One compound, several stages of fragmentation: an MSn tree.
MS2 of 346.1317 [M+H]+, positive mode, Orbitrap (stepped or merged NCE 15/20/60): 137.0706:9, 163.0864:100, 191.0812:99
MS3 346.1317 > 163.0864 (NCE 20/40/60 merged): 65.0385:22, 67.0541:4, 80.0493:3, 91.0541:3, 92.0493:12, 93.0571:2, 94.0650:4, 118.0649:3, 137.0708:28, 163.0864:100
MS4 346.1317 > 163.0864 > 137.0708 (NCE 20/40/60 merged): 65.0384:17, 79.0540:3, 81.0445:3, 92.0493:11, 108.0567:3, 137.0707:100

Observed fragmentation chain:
C18H21ClN3O2+ -(C9H10ClNO)-> C9H11N2O+ -(C2H2)-> C7H9N2O+
Question: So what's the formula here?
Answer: C18H20ClN3O2
Question: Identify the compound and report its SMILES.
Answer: CC(C(=O)NCCc1ccc(Cl)cc1)n1nc2c(cc1=O)CCC2
